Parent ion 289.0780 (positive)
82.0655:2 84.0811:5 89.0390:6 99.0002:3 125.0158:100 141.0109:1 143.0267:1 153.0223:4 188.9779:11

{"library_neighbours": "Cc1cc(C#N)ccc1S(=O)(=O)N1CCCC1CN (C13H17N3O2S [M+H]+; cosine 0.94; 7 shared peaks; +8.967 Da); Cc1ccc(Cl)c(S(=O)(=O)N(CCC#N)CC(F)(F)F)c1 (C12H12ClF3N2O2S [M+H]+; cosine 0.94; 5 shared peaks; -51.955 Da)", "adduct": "[M+H]+", "neutral_mass": "288.0699", "candidate_formulas": "C8H18FN2O4PS (-0.6 ppm), C12H17ClN2O2S (+2.8 ppm), C17H14ClFO (-3.5 ppm), C7H15ClF2N6S (-9.8 ppm); 53 CHNOPSFCl formulas within 10 ppm", "formula": "C12H17ClN2O2S", "diagnostic_ions": "125.0158 = chlorobenzyl", "smiles": "c1(C)cc(Cl)ccc1S(=O)(=O)N1CCCC1CN", "instrument": "Bruker timsTOF Pro 2", "collision_energy": "40 eV", "ccs": "166.6"}
